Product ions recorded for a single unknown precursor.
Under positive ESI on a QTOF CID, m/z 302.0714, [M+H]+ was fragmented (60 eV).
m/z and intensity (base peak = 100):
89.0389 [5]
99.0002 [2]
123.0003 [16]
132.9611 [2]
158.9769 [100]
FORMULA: C14H17Cl2NO2
SMILES: CC(Cc1c(Cl)cccc1Cl)NC(=O)C1CCOC1
